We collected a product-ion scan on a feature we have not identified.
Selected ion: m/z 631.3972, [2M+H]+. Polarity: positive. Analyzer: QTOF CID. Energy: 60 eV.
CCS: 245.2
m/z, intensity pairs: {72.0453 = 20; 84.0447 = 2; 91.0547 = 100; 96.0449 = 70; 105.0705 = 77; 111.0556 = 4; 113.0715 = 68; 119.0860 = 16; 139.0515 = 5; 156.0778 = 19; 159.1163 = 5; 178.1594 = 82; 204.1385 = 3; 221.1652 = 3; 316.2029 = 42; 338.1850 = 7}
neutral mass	315.1947
precursor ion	C36H51N6O4+
fragments	178.1594 C12H20N+; 105.0705 C8H9+; 91.0547 C7H7+
diagnostic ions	91.0547 = benzyl/tropylium
formula	C18H25N3O2
rdbe	8
groups	urea, benzene ring
smiles	Cc1cc(CNC(=O)NCC(Cc2ccccc2)C(C)C)on1
name	1-(2-benzyl-3-methylbutyl)-3-[(3-methyl-1,2-oxazol-5-yl)methyl]urea
